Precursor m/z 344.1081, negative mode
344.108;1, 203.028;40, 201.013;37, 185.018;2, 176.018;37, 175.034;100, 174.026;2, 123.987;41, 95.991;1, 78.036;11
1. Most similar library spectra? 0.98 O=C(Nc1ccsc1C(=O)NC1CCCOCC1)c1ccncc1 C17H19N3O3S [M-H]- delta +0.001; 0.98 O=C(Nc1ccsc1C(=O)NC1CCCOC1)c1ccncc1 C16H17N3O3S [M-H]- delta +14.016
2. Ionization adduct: [M-H]-
3. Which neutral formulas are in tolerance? C11H25Cl2N5OS (-0.9 ppm), C17H19N3O3S (+1.9 ppm), C14H18ClF2N5O (-4.1 ppm), C11H21F2N3O5S (-4.7 ppm); 72 CHNOPSFCl formulas within 10 ppm
4. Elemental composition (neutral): C17H19N3O3S
5. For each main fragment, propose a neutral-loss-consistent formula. 203.028 C10H7N2OS-; 201.013 C10H5N2OS-; 176.018 C9H6NOS-; 175.034 C9H7N2S-; 123.987 C5H2NOS-; 78.036 C5H4N-
6. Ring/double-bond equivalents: 10
7. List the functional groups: amide, pyridine, thiophene
8. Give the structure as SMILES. O=C(Nc1ccsc1C(=O)NCC1CCCCO1)c1ccncc1
9. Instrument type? Bruker timsTOF Pro 2
10. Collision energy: 40 eV
11. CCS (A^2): 181.7
